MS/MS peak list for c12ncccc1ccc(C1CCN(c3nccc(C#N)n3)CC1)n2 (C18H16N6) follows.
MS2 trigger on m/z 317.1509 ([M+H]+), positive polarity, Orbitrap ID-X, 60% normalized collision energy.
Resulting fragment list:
197.107 999 C13H13N2+
131.060 801 C8H7N2+
132.068 631 C8H8N2+
171.092 534 C11H11N2+
169.076 412 C11H9N2+
168.068 369 C11H8N2+
195.092 293 C13H11N2+
181.076 249 C12H9N2+
